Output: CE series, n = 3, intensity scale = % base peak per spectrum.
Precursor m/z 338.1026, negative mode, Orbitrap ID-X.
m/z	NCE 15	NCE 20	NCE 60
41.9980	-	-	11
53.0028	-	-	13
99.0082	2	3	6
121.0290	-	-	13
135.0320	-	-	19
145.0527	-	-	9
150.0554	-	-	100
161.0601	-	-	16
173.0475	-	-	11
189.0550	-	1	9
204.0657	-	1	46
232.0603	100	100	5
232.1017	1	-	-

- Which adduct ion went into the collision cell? [M-H]-
- Which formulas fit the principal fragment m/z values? 204.0657 C11H10NO3-, 173.0475 C10H7NO2-, 161.0601 C10H9O2-, 150.0554 C8H8NO2-, 135.0320 C7H5NO2-, 121.0290 C7H5O2-, 53.0028 C3HO-, 41.9980 CNO-
- What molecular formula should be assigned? C19H17NO5
- Give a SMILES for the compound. COC(=O)c1ccc(NC(=O)C2CC(=O)OC2c2ccccc2)cc1
